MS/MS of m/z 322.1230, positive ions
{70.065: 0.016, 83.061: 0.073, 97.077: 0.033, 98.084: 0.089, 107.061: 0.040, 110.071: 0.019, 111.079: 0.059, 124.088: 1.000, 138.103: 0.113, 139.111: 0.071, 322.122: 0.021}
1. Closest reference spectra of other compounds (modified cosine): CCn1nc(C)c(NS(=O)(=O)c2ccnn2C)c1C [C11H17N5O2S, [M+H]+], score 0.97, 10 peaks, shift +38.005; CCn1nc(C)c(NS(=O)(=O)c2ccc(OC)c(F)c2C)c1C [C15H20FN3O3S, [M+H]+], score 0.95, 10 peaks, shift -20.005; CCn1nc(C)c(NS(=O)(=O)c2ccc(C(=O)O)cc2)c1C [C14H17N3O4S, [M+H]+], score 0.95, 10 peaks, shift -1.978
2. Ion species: [M+H]+
3. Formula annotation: C15H19N3O3S
4. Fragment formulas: 138.103 C7H12N3+; 124.088 C6H10N3+; 107.061 C6H7N2+; 97.077 C5H9N2+
5. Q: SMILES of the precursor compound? CCn1nc(C)c(NS(=O)(=O)c2ccc3c(c2)CCO3)c1C
6. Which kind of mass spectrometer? Bruker timsTOF Pro 2
7. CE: 40 eV
8. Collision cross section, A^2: 176.4
